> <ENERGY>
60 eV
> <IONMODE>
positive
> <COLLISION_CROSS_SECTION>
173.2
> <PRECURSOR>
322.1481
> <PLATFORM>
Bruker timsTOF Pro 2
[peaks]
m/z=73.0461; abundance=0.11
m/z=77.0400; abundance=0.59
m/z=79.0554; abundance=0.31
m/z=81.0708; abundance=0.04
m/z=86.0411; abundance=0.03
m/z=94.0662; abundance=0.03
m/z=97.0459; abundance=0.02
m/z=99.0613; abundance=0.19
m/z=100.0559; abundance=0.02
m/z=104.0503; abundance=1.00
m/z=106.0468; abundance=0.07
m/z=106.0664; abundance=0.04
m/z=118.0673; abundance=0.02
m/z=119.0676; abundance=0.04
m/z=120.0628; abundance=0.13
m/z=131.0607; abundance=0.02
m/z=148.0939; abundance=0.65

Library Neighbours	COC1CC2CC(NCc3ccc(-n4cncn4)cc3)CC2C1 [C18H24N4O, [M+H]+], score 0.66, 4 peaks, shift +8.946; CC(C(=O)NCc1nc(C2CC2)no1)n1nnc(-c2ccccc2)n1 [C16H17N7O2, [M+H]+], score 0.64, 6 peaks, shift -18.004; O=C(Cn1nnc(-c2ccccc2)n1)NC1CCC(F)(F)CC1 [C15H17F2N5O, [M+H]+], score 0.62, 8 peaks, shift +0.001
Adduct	[M+H]+
Formula	C15H17F2N5O
Fragments	148.0939 C7H12F2N+, 120.0628 C5H8F2N+, 119.0676 C6H9F2+, 99.0613 C6H8F+, 73.0461 C4H6F+
Rdbe	9
Smiles	n1nc(-c2ccccc2)n(CC(=O)N2CC(C)(CC(F)F)C2)n1
Name	1-[3-(2,2-difluoroethyl)-3-methylazetidin-1-yl]-2-(5-phenyl-1H-1,2,3,4-tetrazol-1-yl)ethan-1-one
